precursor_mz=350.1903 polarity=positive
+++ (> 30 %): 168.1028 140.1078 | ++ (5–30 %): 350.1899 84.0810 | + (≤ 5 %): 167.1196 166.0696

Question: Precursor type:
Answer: [M+H]+
Question: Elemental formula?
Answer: C18H27N3O2S
Question: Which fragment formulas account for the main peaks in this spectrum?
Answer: 168.1028 C9H14NO2+, 140.1078 C8H14NO+, 84.0810 C5H10N+
Question: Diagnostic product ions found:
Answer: 84.0810 = tetrahydropyridinium (piperidine type)
Question: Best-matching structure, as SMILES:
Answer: CCC(=O)N1CCCCC1C(=O)NC(C)c1nc2c(s1)CCCC2
Question: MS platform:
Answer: Bruker timsTOF Pro 2
Question: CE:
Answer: 20 eV
Question: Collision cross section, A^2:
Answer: 181.8
